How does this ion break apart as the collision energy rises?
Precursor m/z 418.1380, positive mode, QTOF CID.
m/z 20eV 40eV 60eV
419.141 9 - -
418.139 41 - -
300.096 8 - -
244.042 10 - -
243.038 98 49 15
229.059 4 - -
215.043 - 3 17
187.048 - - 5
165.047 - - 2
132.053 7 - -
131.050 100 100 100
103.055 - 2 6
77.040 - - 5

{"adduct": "[M+H]+", "fragments": "243.038 C10H6F3N2O2+, 215.043 C9H6F3N2O+", "formula": "C21H18F3N3O3", "smiles": "CCN(Cc1cc2ccccc2o1)C(=O)c1ccc2[nH]c(=O)n(CC(F)(F)F)c2c1"}
